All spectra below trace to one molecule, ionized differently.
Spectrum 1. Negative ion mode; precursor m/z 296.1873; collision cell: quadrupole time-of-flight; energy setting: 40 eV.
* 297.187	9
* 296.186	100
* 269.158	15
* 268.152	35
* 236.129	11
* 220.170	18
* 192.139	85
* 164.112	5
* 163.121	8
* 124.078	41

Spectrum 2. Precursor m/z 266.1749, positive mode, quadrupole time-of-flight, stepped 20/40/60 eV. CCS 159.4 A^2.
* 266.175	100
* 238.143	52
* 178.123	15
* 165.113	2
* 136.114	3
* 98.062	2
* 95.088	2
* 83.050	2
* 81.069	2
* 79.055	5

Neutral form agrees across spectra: 297.1946 from 296.1873 as [M-H]-; 297.1938 from 266.1749 as [M+H-CH3OH]+.
Formula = C16H27NO4
Fragments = from the [M+H-CH3OH]+ precursor, 238.143 C13H20NO3+, 178.123 C11H16NO+, 79.055 C6H7+
Smiles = C1C(CCC(=O)O)CCCN1C(=O)C1(CCOC)CCC1
